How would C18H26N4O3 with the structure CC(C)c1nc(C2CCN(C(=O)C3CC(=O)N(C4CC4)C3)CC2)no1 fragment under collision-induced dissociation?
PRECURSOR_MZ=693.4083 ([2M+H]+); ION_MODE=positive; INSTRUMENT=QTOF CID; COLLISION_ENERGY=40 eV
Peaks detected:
70.065:3[C4H8N+] 196.145:5[C10H18N3O+] 278.150:34[C14H20N3O3+] 290.150:6[C15H20N3O3+] 318.182:29[C17H24N3O3+] 347.208:100[C18H27N4O3+]
